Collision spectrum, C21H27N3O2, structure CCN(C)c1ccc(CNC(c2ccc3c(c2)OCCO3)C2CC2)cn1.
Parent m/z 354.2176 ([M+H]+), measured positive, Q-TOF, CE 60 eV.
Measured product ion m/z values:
HIGH (>30%): 92.0504 [C6H6N+], 109.0765 [C6H9N2+], 121.0770 [C7H9N2+], 123.0924 [C7H11N2+], 136.0910 [C9H12O+], 151.1240 [C9H15N2+]
MID (5-30%): 80.0499 [C5H6N+], 82.0654 [C5H8N+], 93.0573 [C6H7N+], 94.0535, 94.0659 [C6H8N+], 107.0609 [C6H7N2+], 108.0689 [C6H8N2+], 115.0552 [C9H7+], 122.0974 [C8H12N+], 135.0931 [C8H11N2+], 137.1081 [C8H13N2+], 164.1194 [C9H14N3+]
CCS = 182.1
